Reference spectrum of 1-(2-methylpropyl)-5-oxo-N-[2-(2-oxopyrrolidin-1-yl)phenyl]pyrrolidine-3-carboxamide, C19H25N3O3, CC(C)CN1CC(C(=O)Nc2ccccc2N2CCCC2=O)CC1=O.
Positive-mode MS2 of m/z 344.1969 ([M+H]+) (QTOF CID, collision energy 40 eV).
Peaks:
84.044   196 C4H6NO+ | 86.096   88 C5H12N+ |
109.076   22 | 140.108   25 C8H14NO+ |
159.092   596 C10H11N2+ | 173.071   28 C10H9N2O+ |
177.103   1000 C10H13N2O+ | 259.108   38 C14H15N2O3+
CCS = 175.8
